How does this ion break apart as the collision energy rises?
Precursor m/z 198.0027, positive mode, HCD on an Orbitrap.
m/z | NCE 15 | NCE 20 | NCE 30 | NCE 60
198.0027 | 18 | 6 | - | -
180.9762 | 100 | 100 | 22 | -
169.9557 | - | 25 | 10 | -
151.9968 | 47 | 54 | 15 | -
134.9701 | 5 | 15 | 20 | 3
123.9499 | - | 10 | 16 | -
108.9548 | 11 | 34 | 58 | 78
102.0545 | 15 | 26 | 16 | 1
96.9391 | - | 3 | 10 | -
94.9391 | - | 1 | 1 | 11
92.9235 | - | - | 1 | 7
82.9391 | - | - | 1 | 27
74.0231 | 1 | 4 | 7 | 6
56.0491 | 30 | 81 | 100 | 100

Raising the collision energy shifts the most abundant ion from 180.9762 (C5H9O2Se+) to 56.0491 (C3H6N+).
adduct: [M+H]+
fragments: 180.9762 C5H9O2Se+, 151.9968 C4H10NSe+, 134.9701 C4H7Se+, 108.9548 C2H5Se+, 102.0545 C4H8NO2+, 94.9391 CH3Se+, 82.9391 H3Se+, 56.0491 C3H6N+
formula: C5H11NO2Se
class: Organic acids and derivatives > Carboxylic acids and derivatives > Amino acids, peptides, and analogues
np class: Amino acids and Peptides; Small peptides; Aminoacids
smiles: NC(CC[Se]C)C(=O)O
name: L-selenomethionine
reported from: Homo sapiens, Allium sativum
